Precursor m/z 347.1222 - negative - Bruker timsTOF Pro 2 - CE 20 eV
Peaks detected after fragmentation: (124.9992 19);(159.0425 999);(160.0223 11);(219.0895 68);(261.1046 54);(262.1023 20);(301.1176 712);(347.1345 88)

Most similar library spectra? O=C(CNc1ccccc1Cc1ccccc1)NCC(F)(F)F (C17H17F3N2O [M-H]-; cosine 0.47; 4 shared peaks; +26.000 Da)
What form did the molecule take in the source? [M+HCOO]-
Formula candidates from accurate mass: C14H17F3N2O2 (-0.7 ppm), C10H23ClN2O6 (-1.5 ppm), C11H18F4N2O3 (-4.5 ppm), C13H25Cl2FO2 (+8.1 ppm); 38 CHNOPSFCl formulas within 10 ppm
What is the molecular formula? C14H17F3N2O2
Unsaturation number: 6
Contained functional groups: amide, methoxy, secondary amine, benzene ring, pyrrolidine, trifluoromethyl
Structure, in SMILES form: COC1CNCC1NC(=O)Cc1ccccc1C(F)(F)F
